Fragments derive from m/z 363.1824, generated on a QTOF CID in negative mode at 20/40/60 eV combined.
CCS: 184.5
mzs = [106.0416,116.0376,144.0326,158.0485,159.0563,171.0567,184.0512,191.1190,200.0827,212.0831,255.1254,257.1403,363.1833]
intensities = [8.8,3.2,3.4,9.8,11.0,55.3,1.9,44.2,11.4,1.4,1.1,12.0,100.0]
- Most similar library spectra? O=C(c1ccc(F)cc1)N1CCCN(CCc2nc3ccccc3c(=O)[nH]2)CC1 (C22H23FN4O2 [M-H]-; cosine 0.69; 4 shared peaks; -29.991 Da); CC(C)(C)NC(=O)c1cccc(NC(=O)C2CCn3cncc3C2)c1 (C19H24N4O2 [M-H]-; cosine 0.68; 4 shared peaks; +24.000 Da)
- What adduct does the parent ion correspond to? [M-H]-
- Which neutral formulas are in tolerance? C21H24N4O2 (-0.7 ppm), C20H28O6 (+3.0 ppm), C10H26F2N6O6 (+4.1 ppm), C20H29ClN2O2 (-5.7 ppm), C18H27F3O4 (+9.7 ppm); 47 CHNOPSFCl formulas within 10 ppm
- What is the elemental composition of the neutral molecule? C21H24N4O2
- Assign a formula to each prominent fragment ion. 257.1403 C14H17N4O-, 191.1190 C11H15N2O-, 171.0567 C10H7N2O-
- Annotated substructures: phenol, tertiary amine, benzene ring, piperazine, pyrimidine
- Output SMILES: O=c1[nH]c(CCN2CCN(Cc3cccc(O)c3)CC2)nc2ccccc12
